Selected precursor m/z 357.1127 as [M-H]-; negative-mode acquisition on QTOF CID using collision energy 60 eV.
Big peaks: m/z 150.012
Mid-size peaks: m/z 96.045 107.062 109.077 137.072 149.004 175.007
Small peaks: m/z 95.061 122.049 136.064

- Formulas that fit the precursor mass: C18H19ClN4O2 (+0.9 ppm), C13H27O7PS (-4.3 ppm), C13H19ClF4N4O (+4.5 ppm); 95 CHNOPSFCl formulas within 10 ppm
- Neutral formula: C18H19ClN4O2
- Precursor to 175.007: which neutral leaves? C9H14N2O2
- Identify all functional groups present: amide, benzene ring, indole, morpholine, pyrazole, aryl chloride
- What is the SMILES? Cc1[nH]nc(C)c1C1COCCN1C(=O)c1[nH]c2ccccc2c1Cl
